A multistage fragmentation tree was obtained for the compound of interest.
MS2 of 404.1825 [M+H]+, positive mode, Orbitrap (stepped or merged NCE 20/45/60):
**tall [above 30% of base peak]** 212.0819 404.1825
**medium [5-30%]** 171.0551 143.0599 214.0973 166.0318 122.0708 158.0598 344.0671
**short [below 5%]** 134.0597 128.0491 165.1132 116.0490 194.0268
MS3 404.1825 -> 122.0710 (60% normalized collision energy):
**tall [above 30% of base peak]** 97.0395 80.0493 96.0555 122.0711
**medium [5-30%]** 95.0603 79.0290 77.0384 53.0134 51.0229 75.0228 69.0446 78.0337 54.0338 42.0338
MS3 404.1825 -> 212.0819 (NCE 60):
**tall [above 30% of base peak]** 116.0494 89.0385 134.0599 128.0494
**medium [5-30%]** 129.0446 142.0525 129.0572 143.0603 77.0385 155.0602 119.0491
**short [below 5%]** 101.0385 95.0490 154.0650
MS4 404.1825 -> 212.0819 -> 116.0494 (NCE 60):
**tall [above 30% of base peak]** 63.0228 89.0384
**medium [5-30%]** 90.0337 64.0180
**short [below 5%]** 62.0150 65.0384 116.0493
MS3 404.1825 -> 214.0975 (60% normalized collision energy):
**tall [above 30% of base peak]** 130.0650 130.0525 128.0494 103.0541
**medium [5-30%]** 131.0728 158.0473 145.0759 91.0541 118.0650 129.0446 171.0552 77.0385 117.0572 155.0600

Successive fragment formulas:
C21H22N7O2+ -(C15H14N4O2)-> C6H8N3+
C21H22N7O2+ -(C9H12N4O)-> C12H10N3O+ -(C4H4N2O)-> C8H6N+
C21H22N7O2+ -(C9H10N4O)-> C12H12N3O+
Q: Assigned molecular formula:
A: C21H21N7O2
Q: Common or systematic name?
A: 2-[6-(5-METHYL-1,3,4-OXADIAZOL-2-YL)-1H-INDOL-1-YL]-1-[4-(PYRIMIDIN-2-YL)PIPERAZIN-1-YL]ETHAN-1-ONE
Q: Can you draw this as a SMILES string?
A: Cc1nnc(-c2ccc3ccn(CC(=O)N4CCN(c5ncccn5)CC4)c3c2)o1
